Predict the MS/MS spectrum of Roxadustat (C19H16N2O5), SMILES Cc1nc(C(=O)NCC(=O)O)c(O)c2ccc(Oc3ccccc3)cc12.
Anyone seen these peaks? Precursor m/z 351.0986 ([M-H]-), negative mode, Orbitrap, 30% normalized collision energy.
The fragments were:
100.004	4
112.004	10
250.086	14
307.108	100
